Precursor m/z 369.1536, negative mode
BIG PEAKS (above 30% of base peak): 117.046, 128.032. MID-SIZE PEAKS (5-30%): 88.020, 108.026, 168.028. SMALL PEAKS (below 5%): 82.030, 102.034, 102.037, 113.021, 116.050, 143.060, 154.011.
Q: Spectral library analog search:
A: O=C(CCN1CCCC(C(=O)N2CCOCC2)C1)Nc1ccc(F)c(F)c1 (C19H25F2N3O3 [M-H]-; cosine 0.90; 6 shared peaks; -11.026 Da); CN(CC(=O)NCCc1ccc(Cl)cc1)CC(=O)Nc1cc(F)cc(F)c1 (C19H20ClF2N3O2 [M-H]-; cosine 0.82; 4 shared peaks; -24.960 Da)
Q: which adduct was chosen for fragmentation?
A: [M-H]-
Q: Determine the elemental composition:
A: C20H20F2N4O
Q: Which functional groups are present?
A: amide, tertiary amine, aniline nitrogen, nitrile, benzene ring, aryl fluoride
Q: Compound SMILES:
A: N#Cc1ccccc1N1CCCN(CC(=O)Nc2ccc(F)c(F)c2)CC1
Q: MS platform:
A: Bruker timsTOF Pro 2
Q: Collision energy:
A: 60 eV
Q: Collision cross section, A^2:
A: 188.5
